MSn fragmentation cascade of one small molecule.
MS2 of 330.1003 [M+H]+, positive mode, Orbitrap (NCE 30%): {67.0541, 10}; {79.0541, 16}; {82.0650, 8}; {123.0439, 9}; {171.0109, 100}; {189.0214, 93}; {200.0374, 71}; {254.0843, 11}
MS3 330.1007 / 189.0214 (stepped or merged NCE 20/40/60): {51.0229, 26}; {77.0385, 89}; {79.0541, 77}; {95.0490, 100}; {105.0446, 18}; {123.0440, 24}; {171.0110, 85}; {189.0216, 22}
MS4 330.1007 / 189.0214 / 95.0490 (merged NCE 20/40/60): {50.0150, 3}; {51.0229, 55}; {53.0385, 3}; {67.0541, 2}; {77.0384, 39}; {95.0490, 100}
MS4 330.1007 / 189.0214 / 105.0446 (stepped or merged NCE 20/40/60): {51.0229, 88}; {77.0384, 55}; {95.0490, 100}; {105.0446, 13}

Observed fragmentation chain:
C14H20NO6S+, minus C7H11NO2 gives C7H9O4S+, minus CH2O3S gives C6H7O+
formula	C14H19NO6S
smiles	COc1ccccc1S(=O)(=O)N1CCC(OCC(=O)O)CC1
